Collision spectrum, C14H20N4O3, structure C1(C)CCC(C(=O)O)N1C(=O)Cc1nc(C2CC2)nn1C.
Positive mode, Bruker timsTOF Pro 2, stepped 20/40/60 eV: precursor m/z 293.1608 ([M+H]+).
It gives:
(293.1626 1000) "C14H21N4O3+"
(136.0873 314) "C7H10N3+"
(164.0822 285) "C8H10N3O+"
(247.1560 207) "C13H19N4O+"
(84.0814 206) "C5H10N+"
(182.0930 100)
(95.0611 81)
(96.0684 65)
(94.0659 32) "C6H8N+"
(68.0502 29) "C4H6N+"
(136.0509 21) "C6H6N3O+"
CCS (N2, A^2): 169.5
